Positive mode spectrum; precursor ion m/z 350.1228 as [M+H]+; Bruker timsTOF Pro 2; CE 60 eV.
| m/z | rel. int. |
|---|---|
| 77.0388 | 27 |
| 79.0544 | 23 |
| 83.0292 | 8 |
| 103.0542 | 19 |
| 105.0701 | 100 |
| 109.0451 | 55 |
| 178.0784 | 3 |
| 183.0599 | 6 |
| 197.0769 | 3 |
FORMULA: C18H20FNO3S
SMILES: Cc1cccc(CS(=O)(=O)CC(=O)N(C)Cc2ccccc2F)c1
